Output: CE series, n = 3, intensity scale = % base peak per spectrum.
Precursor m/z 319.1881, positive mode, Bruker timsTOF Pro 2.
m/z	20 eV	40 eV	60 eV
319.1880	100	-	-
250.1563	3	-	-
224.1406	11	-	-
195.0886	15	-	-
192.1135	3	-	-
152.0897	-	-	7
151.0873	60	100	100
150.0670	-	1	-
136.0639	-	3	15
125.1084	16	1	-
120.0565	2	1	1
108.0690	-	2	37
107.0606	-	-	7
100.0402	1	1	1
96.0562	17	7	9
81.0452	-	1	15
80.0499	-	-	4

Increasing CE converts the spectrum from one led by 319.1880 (C15H23N6O2+) to one led by 151.0873 (C8H11N2O+).
adduct: [M+H]+
formula: C15H22N6O2
smiles: c1c(C(C)C)nn(C)c1C(=O)N1CC(OC)CC1c1ncn[nH]1
